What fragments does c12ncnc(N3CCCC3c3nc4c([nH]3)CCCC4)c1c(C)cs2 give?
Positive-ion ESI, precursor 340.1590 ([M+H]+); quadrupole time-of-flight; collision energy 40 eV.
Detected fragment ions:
| Product m/z | intensity (%) |
| :--- | :--- |
| 147.0921 | 6 |
| 160.0999 | 3 |
| 166.0438 | 3 |
| 175.1235 | 100 |
| 218.0751 | 7 |
CCS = 183.3
